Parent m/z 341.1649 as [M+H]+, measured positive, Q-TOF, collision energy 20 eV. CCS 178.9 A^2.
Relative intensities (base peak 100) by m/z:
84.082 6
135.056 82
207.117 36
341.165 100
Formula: C15H24N4O3S
Precursor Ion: C15H25N4O3S+
Diagnostic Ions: 84.082 = tetrahydropyridinium (piperidine type)
Smiles: CCS(=O)(=O)N(C)C1CCN(C(=O)Nc2ccnc(C)c2)CC1
Name: 4-(N-methylethanesulfonamido)-N-(2-methylpyridin-4-yl)piperidine-1-carboxamide
